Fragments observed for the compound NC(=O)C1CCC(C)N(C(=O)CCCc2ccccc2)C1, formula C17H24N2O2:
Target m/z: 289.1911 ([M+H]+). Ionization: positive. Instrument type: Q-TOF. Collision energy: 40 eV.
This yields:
70.0649   3 C4H8N+
72.0811   3 C4H10N+
81.0701   6 C6H9+
91.0546   80 C7H7+
97.0652   4 C6H9O+
98.0968   100 C6H12N+
105.0699   4 C8H9+
114.0915   31 C6H12NO+
117.0705   4 C9H9+
119.0854   4 C9H11+
126.0917   88 C7H12NO+
127.0546   2 C10H7+
128.0625   7 C10H8+
129.0703   38 C10H9+
143.1185   27 C7H15N2O+
147.0807   36 C10H11O+
Collision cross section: 165.1
